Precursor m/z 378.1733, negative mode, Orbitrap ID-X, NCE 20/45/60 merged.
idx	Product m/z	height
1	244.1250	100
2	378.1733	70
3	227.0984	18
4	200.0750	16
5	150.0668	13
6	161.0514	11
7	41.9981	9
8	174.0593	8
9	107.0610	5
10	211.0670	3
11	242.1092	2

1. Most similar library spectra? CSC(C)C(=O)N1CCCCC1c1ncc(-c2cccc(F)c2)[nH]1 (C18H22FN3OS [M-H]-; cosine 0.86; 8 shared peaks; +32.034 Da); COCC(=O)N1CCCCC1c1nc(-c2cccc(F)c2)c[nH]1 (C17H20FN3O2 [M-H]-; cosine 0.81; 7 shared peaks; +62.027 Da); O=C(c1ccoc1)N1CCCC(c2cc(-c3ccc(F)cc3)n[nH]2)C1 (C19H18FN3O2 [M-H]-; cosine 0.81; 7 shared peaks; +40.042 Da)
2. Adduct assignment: [M-H]-
3. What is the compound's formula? C21H22FN5O
4. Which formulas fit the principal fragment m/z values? 244.1250 C14H15FN3-, 227.0984 C14H12FN2-, 200.0750 C12H9FN2-, 161.0514 C9H6FN2-, 150.0668 C7H8N3O-
5. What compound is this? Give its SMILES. O=C(CCc1cncnc1)N1CCCCC1c1ncc(-c2cccc(F)c2)[nH]1
6. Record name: 1-{2-[4-(3-fluorophenyl)-1H-imidazol-2-yl]piperidin-1-yl}-3-(pyrimidin-5-yl)propan-1-one
